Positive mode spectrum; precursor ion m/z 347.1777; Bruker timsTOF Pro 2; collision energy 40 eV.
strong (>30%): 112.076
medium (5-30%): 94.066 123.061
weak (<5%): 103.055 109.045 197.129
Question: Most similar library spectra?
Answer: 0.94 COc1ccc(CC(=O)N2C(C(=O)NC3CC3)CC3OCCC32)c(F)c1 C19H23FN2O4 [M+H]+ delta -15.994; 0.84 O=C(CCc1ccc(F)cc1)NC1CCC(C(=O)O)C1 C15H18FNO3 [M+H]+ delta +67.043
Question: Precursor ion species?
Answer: [M+H]+
Question: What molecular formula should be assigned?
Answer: C19H23FN2O3
Question: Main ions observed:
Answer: 123.061 C8H8F+; 112.076 C6H10NO+
Question: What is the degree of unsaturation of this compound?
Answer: 9
Question: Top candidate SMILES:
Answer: c1cccc(CCC(=O)N2C(C(=O)NC3CC3)CC3OCCC32)c1F
